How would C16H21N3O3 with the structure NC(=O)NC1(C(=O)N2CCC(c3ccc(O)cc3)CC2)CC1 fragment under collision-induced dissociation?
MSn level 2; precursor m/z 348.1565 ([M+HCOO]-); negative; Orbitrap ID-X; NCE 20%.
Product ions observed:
302.150 / 670 C16H20N3O3-
285.124 / 221 C16H17N2O3-
125.035 / 31 C5H5N2O2-
44.998 / 1000
41.998 / 45 CNO-
